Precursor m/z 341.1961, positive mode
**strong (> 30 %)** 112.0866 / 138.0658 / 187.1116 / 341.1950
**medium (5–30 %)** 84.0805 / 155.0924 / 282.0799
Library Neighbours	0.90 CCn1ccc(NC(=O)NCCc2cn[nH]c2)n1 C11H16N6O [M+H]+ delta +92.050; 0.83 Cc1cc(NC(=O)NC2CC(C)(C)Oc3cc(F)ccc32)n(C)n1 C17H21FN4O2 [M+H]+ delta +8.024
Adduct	[M+H]+
Neutral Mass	340.1899
Candidate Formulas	C16H30F2O3S (+1.3 ppm), C16H28ClF3N2 (-1.4 ppm), C19H24N4O2 (-3.2 ppm), C15H20N10 (+4.7 ppm); 19 CHNOPSFCl formulas within 5 ppm
Formula	C19H24N4O2
Fragments	187.1116 C13H15O+; 155.0924 C6H11N4O+; 138.0658 C6H8N3O+; 112.0866 C5H10N3+
Smiles	Cc1cc(NC(=O)NC2CC3(CCCC3)Oc3ccccc32)n(C)n1
Instrument	Orbitrap ID-X
Collision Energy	20% (normalized)
